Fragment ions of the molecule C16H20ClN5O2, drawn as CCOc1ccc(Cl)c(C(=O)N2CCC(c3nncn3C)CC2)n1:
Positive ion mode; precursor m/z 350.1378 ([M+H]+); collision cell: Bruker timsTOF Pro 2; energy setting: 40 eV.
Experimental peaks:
127.990; 100 | 167.130; 28 | 156.021; 22 | 184.016; 18 | 155.985; 12 | 99.995; 11 | 322.106; 8
CCS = 176.9
